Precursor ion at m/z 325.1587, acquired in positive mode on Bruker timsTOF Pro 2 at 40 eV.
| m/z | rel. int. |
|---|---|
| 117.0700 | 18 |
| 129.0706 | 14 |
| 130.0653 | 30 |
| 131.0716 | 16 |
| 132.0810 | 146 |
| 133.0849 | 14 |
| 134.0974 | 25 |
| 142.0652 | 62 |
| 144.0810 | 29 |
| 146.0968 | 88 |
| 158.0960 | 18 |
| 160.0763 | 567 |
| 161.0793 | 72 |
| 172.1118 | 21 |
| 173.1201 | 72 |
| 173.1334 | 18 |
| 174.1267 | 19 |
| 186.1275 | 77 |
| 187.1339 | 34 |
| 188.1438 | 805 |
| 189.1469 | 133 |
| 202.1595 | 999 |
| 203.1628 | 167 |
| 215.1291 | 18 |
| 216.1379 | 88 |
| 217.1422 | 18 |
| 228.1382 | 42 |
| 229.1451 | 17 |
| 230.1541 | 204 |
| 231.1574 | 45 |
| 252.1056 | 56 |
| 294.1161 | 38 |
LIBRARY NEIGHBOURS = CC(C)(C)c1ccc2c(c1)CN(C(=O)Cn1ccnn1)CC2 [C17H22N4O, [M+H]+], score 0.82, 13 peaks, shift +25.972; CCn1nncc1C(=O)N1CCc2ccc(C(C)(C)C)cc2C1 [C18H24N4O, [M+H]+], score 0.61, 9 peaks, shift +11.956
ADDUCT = [M+H]+
FORMULA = C16H24N2O3S
PRECURSOR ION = C16H25N2O3S+
GROUPS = amide, sulfonamide, benzene ring
SMILES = CNS(=O)(=O)CC(=O)N1CCc2ccc(C(C)(C)C)cc2C1
